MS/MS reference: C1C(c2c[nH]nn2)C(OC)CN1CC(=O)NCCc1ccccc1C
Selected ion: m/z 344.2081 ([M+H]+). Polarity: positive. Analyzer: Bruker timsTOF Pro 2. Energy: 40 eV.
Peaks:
strong (>30%): 181.109
medium (5-30%): 149.083 121.077 119.086 108.069 94.066 80.050
weak (<5%): 138.067 124.076 112.076 107.061 92.050 86.061
CCS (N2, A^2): 183.4
